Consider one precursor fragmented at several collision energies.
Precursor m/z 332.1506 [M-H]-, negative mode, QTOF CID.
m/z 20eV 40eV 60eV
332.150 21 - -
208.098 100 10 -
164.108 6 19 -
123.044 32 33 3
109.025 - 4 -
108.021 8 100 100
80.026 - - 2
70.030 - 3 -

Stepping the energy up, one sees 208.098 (C11H14NO3-) lose its lead to 108.021 (C6H4O2-).
Annotated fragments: 208.098 C11H14NO3-; 164.108 C10H14NO-; 123.044 C7H7O2-; 108.021 C6H4O2-
So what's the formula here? C18H23NO5
Resolved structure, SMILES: COc1ccccc1OCCC(=O)N1CC2CCCC2(C(=O)O)C1
State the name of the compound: (3aS,6aR)-2-[3-(2-methoxyphenoxy)propanoyl]-octahydrocyclopenta[c]pyrrole-3a-carboxylic acid
